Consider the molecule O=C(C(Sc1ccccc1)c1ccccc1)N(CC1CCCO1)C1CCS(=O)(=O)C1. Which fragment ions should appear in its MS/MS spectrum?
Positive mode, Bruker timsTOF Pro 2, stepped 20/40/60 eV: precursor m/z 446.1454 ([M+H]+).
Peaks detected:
strong, above 30% of base peak: [199.0588]
medium, 5-30%: [91.0555 166.0786 197.0430 218.0856 220.1016 336.1278 337.1353 446.1473]
weak, below 5%: [99.0689 165.0710 184.0353 272.1656]
